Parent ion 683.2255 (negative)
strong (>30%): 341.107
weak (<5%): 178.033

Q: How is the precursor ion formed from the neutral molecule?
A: [2M-H]-
Q: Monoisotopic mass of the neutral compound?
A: 342.1150
Q: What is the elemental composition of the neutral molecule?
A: C17H18N4O2S
Q: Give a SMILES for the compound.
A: CC1Sc2ccc(C(=O)NC3CCc4nccn4C3)cc2NC1=O
Q: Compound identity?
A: N-{5H,6H,7H,8H-imidazo[1,2-a]pyridin-6-yl}-2-methyl-3-oxo-3,4-dihydro-2H-1,4-benzothiazine-6-carboxamide
Q: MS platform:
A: Bruker timsTOF Pro 2
Q: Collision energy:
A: stepped 20/40/60 eV
Q: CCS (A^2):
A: 262.7
